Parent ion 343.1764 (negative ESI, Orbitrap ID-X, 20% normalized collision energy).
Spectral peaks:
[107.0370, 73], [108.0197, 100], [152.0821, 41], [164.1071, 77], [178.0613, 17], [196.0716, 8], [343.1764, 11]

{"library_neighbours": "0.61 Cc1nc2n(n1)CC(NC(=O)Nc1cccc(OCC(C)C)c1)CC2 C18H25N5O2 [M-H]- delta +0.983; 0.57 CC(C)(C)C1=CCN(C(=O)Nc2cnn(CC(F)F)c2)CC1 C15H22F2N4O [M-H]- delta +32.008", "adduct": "[M-H]-", "neutral_mass": "344.1848", "formula": "C18H24N4O3", "fragments": "178.0613 C8H8N3O2-, 164.1071 C10H14NO-, 152.0821 C7H10N3O-, 108.0197 C4H2N3O-", "rdbe": "9", "groups": "urea; benzene ring; pyrazole", "smiles": "CCCCOc1ccc(NC(=O)Nc2cnn(C3CCOC3)c2)cc1"}
